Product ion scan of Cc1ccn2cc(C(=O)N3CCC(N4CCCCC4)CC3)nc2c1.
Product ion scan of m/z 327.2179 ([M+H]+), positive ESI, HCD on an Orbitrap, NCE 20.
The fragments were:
	327.218: 100
	244.144: 15
	242.129: 11
